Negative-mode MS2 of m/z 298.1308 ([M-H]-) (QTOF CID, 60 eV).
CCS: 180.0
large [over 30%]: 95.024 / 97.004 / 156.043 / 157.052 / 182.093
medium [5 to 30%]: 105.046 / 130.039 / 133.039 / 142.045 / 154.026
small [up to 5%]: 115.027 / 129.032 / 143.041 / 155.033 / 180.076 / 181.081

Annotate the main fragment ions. 182.093 C8H12N3O2-, 97.004 C3HN2O2-, 95.024 C4H3N2O-
Formula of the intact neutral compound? C15H17N5O2
Double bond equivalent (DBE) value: 10
Putative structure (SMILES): CC1CN(C)CC(c2nc(-c3nccc4[nH]ccc34)no2)O1
